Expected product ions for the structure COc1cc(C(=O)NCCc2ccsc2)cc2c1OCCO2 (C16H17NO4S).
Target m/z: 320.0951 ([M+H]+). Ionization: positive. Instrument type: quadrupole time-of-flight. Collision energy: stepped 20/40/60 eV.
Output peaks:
77.039=4 <C6H5+>
107.014=8 <C6H3O2+>
109.029=4 <C6H5O2+>
111.027=18 <C6H7S+>
137.024=8 <C7H5O3+>
165.055=12 <C9H9O3+>
167.071=5 <C9H11O3+>
193.050=100 <C10H9O4+>
320.095=3 <C16H18NO4S+>
CCS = 173.7
